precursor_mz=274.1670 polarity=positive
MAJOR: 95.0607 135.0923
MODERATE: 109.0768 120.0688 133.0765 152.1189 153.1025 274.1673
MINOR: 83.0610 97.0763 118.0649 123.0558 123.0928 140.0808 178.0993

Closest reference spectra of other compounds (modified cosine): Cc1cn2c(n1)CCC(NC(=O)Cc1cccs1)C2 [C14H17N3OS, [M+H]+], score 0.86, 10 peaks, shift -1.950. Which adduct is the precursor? [M+H]+. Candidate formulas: C11H20FN5O2 (-1.4 ppm), C14H19N5O (+2.8 ppm), C12H24N3O2P (-3.3 ppm), C9H19F4N5 (+7.6 ppm); 10 CHNOPSFCl formulas within 10 ppm. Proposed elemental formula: C14H19N5O. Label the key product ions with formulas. 152.1189 C8H14N3+; 135.0923 C8H11N2+; 133.0765 C8H9N2+; 120.0688 C7H8N2+; 109.0768 C6H9N2+; 97.0763 C5H9N2+; 95.0607 C5H7N2+; 83.0610 C4H7N2+. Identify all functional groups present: amide, imidazole, pyrazole. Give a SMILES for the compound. Cc1cn2c(n1)CCC(NC(=O)Cc1cnn(C)c1)C2. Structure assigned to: 2-(1-methyl-1H-pyrazol-4-yl)-N-{2-methyl-5H,6H,7H,8H-imidazo[1,2-a]pyridin-6-yl}acetamide. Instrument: Bruker timsTOF Pro 2. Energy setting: 40 eV. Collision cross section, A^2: 165.6.
